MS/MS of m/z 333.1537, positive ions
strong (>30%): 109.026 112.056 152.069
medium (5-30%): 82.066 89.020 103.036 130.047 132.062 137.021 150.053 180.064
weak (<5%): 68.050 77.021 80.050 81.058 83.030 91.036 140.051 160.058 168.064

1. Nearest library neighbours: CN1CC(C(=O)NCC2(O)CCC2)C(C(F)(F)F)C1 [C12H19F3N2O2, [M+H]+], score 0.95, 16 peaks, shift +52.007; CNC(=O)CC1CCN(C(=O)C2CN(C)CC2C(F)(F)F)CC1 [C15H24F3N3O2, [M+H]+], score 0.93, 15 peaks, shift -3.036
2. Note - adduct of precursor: [M+H]+
3. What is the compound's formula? C14H19F3N4O2
4. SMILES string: Cc1nc(C2(NC(=O)C3CN(C)CC3C(F)(F)F)CCC2)no1
5. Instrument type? Bruker timsTOF Pro 2
6. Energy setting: 60 eV
7. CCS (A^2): 174.7
